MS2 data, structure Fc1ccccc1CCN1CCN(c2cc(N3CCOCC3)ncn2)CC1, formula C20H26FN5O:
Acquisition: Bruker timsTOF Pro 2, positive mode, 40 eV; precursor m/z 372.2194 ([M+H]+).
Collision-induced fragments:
           m/z  rel. int. [%]            Ion
      207.1247            100     C10H15N4O+
      372.2199             31    C20H27FN5O+
      233.1404             23     C12H17N4O+
      193.1090              6      C9H13N4O+
      123.0609              5         C8H8F+
      235.1566              4     C12H19N4O+
      328.1934              3     C18H23FN5+
      166.1016              3      C10H13FN+
      163.0987              3
      192.1193              2      C12H15FN+
